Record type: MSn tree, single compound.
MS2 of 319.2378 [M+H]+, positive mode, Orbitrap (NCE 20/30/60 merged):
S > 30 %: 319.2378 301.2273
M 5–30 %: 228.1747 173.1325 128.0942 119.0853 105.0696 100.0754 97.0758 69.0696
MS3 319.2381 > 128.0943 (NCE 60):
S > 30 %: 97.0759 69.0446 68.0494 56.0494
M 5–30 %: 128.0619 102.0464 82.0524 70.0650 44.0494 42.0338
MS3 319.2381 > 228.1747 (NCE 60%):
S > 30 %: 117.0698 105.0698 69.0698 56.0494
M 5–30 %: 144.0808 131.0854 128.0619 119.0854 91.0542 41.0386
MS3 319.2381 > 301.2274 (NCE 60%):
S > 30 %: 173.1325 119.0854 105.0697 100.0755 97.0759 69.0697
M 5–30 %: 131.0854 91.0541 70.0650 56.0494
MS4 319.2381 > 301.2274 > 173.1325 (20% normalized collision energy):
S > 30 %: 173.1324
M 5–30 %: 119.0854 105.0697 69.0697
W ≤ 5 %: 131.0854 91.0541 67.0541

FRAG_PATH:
C19H31N2O2+ -(C13H19O)-> C6H12N2O+
C19H31N2O2+ -(C3H9NO2)-> C16H22N+
C19H31N2O2+ -(H2O)-> C19H29N2O+ -(C6H12N2O)-> C13H17+
FORMULA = C19H30N2O2
SMILES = OCCN1CCN(CC(O)c2ccc(C3CCCC3)cc2)CC1
